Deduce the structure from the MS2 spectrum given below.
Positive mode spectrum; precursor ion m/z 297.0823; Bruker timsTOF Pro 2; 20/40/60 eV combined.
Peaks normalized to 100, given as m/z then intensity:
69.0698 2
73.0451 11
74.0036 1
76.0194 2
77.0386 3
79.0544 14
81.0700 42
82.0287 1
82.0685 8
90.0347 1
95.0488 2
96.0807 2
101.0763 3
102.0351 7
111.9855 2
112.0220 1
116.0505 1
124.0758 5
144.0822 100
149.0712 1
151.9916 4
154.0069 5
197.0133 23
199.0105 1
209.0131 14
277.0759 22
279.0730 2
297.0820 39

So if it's [M+H]+, the molecule itself is 297.0823 - 1.0073 = 296.0750 Da.
formula_candidates=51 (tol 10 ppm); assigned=C12H13FN4O2S; error=+2.4 ppm; rdbe=8
Proposed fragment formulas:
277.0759 C12H13N4O2S+, loss of hydrogen fluoride (FH)
209.0131 C7H5N4O2S+, loss of C5H9F
197.0133 C6H5N4O2S+, loss of C6H9F
154.0069 C5H4N3OS+, loss of C7H10FNO
144.0822 C7H11FNO+, loss of C5H3N3OS
124.0758 C7H10NO+, loss of C5H4FN3OS
81.0700 C6H9+, loss of C6H5FN4O2S
79.0544 C6H7+, loss of C6H7FN4O2S
73.0451 C4H6F+, loss of C8H8N4O2S
Bond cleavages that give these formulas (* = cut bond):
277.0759 *C1(C)CCN(C(=O)c2nnc(-c3cscn3)o2)CC1
197.0133 *N(*)C(=O)c1nnc(-c2cscn2)o1
154.0069 *c1nnc(-c2cscn2)o1
144.0822 *C(=O)N1CCC(C)(F)CC1
Annotated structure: 4-fluoro-4-methyl-1-[5-(1,3-thiazol-4-yl)-1,3,4-oxadiazole-2-carbonyl]piperidine (C12H13FN4O2S), CC1(F)CCN(C(=O)c2nnc(-c3cscn3)o2)CC1
